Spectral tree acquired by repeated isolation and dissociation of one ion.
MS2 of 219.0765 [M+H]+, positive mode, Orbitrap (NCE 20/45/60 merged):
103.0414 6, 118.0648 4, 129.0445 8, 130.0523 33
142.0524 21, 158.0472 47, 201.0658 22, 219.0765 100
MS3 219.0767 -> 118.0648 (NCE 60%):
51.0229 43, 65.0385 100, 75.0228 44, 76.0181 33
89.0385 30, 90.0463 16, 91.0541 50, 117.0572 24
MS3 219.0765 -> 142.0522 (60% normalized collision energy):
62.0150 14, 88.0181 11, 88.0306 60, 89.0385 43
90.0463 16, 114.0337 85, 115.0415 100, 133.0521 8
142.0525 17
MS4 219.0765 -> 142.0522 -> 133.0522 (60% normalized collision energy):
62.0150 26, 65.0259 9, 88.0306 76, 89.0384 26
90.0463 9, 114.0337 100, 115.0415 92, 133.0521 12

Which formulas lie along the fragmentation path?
C11H11N2O3+ -(C2H5O3)-> C9H6N2+
1. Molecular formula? C11H10N2O3
2. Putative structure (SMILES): COc1ccc(-n2ccc(C(=O)O)n2)cc1
